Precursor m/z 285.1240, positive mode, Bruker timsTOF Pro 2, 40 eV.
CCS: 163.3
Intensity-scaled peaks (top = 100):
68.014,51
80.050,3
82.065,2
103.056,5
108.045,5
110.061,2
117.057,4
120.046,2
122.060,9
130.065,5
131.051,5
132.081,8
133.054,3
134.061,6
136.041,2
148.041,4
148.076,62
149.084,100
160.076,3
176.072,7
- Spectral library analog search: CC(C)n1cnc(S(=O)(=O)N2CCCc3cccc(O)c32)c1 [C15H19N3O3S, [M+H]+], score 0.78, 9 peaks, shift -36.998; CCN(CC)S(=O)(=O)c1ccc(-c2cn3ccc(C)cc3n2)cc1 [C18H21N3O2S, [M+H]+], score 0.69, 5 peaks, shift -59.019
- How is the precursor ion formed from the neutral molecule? [M+H-NH3]+
- Formulas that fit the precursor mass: C8H21ClFN7O2 (+1.1 ppm), C13H20FN3O4 (-1.7 ppm), C16H19N3O3 (+2.1 ppm), C13H26ClF2NS (-3.3 ppm), C8H23N5O5S (+4.3 ppm); 31 CHNOPSFCl formulas within 10 ppm
- What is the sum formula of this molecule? C16H19N3O3
- Looking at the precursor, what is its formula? C16H17N2O3+
- Assign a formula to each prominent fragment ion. 149.084 C9H11NO+, 148.076 C9H10NO+, 132.081 C9H10N+, 122.060 C7H8NO+, 68.014 C3H2NO+
- Identify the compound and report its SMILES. CC(C)(N)c1cc(C(=O)N2CCCc3cccc(O)c32)on1
